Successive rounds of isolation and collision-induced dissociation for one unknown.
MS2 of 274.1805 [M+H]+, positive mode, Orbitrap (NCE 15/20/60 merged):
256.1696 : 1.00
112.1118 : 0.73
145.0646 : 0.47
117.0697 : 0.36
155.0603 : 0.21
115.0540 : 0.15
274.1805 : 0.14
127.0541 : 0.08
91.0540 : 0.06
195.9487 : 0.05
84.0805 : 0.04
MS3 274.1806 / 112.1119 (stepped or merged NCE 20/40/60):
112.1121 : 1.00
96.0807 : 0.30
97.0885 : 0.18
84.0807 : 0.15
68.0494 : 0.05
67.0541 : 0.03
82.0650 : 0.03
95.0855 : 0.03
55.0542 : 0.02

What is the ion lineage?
C17H24NO2+, minus C10H10O2 gives C7H14N+
{"formula": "C17H23NO2", "smiles": "CC(C)(O)C1CCCN1C(=O)C1CC1c1ccccc1"}
